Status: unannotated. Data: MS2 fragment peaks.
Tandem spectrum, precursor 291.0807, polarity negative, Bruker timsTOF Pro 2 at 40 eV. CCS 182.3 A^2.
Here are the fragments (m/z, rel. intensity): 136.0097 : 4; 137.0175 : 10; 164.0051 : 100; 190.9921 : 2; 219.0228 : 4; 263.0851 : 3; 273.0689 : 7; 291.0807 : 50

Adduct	[M-H]-
Precursor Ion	C14H15N2O3S-
Formula	C14H16N2O3S
Smiles	O=C(Nc1ccc2[nH]c(=O)sc2c1)C1CCC(O)CC1
